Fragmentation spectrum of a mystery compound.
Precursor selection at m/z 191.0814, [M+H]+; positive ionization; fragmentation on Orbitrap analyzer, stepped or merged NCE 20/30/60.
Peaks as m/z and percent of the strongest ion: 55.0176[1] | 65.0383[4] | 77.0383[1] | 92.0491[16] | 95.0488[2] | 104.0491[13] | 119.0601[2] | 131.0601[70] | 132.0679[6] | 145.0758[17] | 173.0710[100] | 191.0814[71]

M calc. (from [M+H]+): 191.0814 - 1.0073 = 190.0741 Da
Neutral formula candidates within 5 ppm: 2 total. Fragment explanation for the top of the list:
C10H10N2O2 -0.5 ppm, 100%
C5H11ClN6 +4.0 ppm, 2%
The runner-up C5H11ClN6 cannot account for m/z 173.0710, which C10H10N2O2 explains as C10H9N2O+.
Record: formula C10H10N2O2; mass accuracy -0.5 ppm; RDBE 7; chosen by fragment support.
Product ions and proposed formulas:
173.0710 C10H9N2O+, loss of water (H2O)
145.0758 C9H9N2+, loss of formic acid (or H2O + CO) (CH2O2)
132.0679 C8H8N2+, loss of C2H3O2
131.0601 C8H7N2+, loss of acetic acid (C2H4O2)
Substructure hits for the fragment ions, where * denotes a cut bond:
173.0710 *C(=O)CCc1nc2ccccc2[nH]1
145.0758 *CCc1nc2ccccc2[nH]1
132.0679 *Cc1nc2ccccc2[nH]1
131.0601 *Cc1nc2ccccc2[nH]1
Hit: Procodazole, C10H10N2O2, O=C(O)CCc1nc2ccccc2[nH]1
What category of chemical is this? Organoheterocyclic compounds > Benzimidazoles
